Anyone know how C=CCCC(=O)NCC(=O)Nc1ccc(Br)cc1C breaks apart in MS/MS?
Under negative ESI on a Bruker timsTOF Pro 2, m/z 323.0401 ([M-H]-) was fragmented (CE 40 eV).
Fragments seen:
78.919 (100) (Br-)
97.017 (10) (C4H3NO2-)
183.977 (65) (C7H7BrN-)
222.988 (43) (C9H8BrN2-)
240.999 (100) (C9H10BrN2O-)
Collision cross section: 172.8
